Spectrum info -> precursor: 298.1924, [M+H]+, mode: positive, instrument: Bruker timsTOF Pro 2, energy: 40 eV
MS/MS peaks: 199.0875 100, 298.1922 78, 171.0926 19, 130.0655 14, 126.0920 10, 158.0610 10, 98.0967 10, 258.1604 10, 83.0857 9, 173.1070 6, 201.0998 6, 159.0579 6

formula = C18H23N3O
smiles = Cc1cc(C)n(-c2ccc(C(=O)N3CCCCCC3)cc2)n1
name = 1-[4-(3,5-dimethyl-1H-pyrazol-1-yl)benzoyl]azepane
